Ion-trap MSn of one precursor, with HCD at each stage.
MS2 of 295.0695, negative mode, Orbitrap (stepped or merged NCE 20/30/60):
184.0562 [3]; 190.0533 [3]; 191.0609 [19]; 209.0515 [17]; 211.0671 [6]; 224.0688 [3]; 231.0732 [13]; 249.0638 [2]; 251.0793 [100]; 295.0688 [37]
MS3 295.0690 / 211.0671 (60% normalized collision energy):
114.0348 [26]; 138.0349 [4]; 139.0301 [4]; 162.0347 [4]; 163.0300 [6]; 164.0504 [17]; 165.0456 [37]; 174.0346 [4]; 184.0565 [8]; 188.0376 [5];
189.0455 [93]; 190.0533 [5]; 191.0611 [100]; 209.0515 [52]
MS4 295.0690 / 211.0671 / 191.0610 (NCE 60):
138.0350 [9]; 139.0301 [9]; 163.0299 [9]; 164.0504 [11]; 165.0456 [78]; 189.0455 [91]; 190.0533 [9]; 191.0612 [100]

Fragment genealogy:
C14H10F3N2O2-, minus CH2F2O2 gives C13H8FN2-, minus FH gives C13H7N2-
1. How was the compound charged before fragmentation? [M-H]-
2. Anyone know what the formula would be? C14H11F3N2O2
3. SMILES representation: Cc1c(Nc2ncccc2C(=O)O)cccc1C(F)(F)F
4. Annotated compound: Flunixin
